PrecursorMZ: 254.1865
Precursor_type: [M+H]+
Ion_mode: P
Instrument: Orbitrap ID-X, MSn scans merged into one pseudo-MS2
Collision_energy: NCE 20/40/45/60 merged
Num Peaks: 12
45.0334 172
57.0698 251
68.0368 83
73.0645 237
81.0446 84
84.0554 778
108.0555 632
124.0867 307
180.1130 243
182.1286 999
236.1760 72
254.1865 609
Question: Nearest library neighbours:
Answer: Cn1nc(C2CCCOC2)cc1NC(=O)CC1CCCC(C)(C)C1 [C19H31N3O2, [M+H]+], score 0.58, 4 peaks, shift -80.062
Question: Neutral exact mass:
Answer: 253.1790
Question: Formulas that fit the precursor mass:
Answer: C13H23N3O2 (+0.8 ppm), C10H24FN3O3 (-3.7 ppm), C8H24ClN7 (+4.2 ppm)
Question: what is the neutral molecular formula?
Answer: C13H23N3O2
Question: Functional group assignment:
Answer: amide, methoxy, pyrazole
Question: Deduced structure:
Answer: COCC(C)n1ccc(NC(=O)CC(C)(C)C)n1
